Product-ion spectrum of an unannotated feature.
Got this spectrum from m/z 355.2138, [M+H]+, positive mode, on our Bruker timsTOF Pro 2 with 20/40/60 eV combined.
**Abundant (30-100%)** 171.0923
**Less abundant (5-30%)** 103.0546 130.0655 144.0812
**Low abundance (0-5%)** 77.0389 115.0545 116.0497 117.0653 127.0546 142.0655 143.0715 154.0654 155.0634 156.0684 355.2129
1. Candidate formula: C20H26N4O2
2. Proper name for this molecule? 1-[(1-methyl-3-phenyl-1H-pyrazol-4-yl)methyl]-4-(oxolane-2-carbonyl)piperazine
3. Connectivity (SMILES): n1(C)cc(CN2CCN(C(=O)C3CCCO3)CC2)c(-c2ccccc2)n1
